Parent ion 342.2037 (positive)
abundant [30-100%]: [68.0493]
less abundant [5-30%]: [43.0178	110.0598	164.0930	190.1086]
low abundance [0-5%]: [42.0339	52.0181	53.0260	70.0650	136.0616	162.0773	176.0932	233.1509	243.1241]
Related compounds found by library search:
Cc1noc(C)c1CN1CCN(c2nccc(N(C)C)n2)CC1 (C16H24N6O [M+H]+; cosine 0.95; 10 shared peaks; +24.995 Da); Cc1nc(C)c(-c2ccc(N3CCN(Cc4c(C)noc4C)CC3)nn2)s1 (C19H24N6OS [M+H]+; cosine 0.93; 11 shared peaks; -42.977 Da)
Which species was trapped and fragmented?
[M+H]+
MolecularFormula:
C17H23N7O
Fragment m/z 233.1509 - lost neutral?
C6H7NO
What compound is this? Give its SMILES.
CCn1cnc2c(N3CCN(Cc4c(C)noc4C)CC3)ncnc21
Which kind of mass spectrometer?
Orbitrap ID-X
Energy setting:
NCE 60
